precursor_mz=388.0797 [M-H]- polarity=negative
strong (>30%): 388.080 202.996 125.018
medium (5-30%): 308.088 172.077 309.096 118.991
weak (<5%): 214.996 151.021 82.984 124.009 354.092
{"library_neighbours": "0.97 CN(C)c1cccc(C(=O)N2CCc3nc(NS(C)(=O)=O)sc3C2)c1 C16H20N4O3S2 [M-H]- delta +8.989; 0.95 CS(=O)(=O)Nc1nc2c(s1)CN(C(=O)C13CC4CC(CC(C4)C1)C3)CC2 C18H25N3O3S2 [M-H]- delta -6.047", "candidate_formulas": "C18H19N3O3S2 (+0.5 ppm), C17H15F4NO5 (-4.3 ppm), C15H21ClN3O5P (-9.7 ppm); 157 CHNOPSFCl formulas within 10 ppm", "formula": "C18H19N3O3S2", "groups": "amide; sulfonamide; benzene ring; thiazole", "smiles": "CS(=O)(=O)Nc1nc2c(s1)CN(C(=O)c1ccc3c(c1)CCC=C3)CC2", "instrument": "Bruker timsTOF Pro 2", "collision_energy": "stepped 20/40/60 eV", "ccs": "199.8"}
